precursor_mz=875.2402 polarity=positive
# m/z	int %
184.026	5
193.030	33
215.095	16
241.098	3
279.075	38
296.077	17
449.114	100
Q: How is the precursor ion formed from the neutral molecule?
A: [2M+Na]+
Q: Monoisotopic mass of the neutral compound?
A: 426.1249
Q: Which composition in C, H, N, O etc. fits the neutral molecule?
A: C22H22N2O5S
Q: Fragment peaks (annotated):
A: 449.114 C22H22N2NaO5S+, 193.030 C8H10NaO2S+
Q: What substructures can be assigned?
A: sulfone; benzene ring
Q: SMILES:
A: Cc1ccc(S(=O)(=O)C2(c3nc(-c4ccc5c(c4)OCO5)no3)CCCC2)cc1C
Q: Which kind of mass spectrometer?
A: Bruker timsTOF Pro 2
Q: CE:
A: 60 eV
Q: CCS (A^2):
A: 281.9
